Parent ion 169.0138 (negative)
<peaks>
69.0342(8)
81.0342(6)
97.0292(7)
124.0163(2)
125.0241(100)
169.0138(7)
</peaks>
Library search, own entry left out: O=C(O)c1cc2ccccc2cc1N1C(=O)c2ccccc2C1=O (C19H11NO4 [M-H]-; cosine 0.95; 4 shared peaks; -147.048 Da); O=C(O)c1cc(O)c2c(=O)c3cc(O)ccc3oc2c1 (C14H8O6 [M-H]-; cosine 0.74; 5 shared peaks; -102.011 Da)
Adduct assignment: [M-H]-
State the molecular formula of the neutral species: C7H6O5
Identify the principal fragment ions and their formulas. 125.0241 C6H5O3-, 97.0292 C5H5O2-, 81.0342 C5H5O-
What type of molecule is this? Benzenoids > Benzene and substituted derivatives > Benzoic acids and derivatives
Best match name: Gallic acid
Give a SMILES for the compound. O=C(O)c1cc(O)c(O)c(O)c1
Detected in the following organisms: Vitis vinifera, Camellia sinensis, Terminalia chebula and 307 more
Which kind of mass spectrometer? Orbitrap ID-X
Collision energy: 30% (normalized)
